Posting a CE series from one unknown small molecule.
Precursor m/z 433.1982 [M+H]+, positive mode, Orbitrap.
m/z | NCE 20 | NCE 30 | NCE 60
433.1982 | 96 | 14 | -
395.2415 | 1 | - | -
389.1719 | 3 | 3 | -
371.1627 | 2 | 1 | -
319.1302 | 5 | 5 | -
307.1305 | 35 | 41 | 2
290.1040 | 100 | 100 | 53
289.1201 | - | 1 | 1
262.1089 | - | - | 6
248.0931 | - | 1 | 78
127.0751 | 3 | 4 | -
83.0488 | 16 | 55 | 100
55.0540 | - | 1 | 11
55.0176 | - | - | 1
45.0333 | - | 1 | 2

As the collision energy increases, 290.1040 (C16H12N5O+) gives way to 83.0488 (C5H7O+) as the dominant ion.
{"formula": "C23H24N6O3", "smiles": "O=C(CCc1nnc2c3cc(-c4ccccc4)nn3ccn12)N1CCC2(CC1)OCCO2"}
